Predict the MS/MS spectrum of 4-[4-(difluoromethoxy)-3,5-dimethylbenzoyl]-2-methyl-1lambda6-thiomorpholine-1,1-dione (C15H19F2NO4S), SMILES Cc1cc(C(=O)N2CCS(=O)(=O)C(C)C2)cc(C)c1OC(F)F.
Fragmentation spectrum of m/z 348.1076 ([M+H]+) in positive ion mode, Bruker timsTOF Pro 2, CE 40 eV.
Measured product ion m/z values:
- (199.0571 100%)
- (171.0617 4%) C9H9F2O+
- (149.0602 60%) C9H9O2+
- (123.0609 18%) C8H8F+
- (121.0652 3%) C8H9O+
- (103.0545 4%) C8H7+
- (77.0390 2%) C6H5+
Collision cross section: 179.9
